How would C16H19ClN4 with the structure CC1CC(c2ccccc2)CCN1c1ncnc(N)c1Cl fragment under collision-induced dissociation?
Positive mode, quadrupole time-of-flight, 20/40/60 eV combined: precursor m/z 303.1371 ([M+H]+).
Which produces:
major, above 30% of base peak: 303.137 [C16H20ClN4+], 157.028 [C5H6ClN4+]
moderate, 5-30%: 145.028 [C4H6ClN4+], 144.020 [C4H5ClN4+], 137.083 [C6H9N4+], 129.009 [C4H4ClN3+], 91.054 [C7H7+]
